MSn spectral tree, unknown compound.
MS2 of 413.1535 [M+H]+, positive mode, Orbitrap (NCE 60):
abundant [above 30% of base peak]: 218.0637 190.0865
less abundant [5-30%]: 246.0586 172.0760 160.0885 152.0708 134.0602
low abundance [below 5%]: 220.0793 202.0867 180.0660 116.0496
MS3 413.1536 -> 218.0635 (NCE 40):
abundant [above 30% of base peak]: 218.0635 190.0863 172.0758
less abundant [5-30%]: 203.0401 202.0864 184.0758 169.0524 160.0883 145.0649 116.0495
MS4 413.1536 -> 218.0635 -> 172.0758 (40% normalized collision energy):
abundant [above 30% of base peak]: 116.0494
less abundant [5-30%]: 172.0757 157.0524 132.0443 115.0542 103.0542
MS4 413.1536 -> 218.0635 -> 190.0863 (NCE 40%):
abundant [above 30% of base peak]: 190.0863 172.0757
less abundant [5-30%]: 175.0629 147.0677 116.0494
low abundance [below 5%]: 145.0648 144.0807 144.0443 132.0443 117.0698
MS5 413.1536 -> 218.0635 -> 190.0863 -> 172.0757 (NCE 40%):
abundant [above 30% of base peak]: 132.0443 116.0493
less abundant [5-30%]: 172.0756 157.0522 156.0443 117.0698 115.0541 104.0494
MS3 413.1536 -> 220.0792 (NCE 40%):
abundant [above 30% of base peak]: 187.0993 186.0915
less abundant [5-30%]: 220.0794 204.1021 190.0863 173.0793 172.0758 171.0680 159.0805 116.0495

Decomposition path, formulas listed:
C22H25N2O4S+ -(C10H13NO3)-> C12H12NOS+ -(CH2S)-> C11H10NO+
C22H25N2O4S+ -(C10H11NO3)-> C12H14NOS+
formula: C22H24N2O4S
smiles: CCOC(=O)c1c(C)[nH]c(C(=O)CSc2cc(C)c3ccc(OC)cc3n2)c1C
